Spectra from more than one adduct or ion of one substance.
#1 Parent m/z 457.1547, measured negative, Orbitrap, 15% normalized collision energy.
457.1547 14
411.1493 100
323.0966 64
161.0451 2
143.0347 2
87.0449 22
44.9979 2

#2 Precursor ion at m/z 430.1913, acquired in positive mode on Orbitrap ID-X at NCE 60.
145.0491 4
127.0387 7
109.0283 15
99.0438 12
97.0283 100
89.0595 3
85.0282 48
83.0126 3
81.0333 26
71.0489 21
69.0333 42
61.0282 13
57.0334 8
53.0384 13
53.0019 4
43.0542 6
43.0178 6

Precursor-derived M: 412.1565 from 457.1547 as [M+HCOO]-; 412.1575 from 430.1913 as [M+NH4]+.
{"formula": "C16H28O12", "fragments": "from the [M+NH4]+ precursor, 97.0283 C5H5O2+; 85.0282 C4H5O2+; 81.0333 C5H5O+; 71.0489 C4H7O+; 69.0333 C4H5O+", "class": "Carbohydrates and carbohydrate conjugates", "smiles": "CC(C)C(=O)OC1C(O)C(CO)OC(OC2OC(CO)C(O)C(O)C2O)C1O", "name": "alpha-D-Glucopyranoside, alpha-D-glucopyranosyl, 3-(2-methylpropanoate)"}
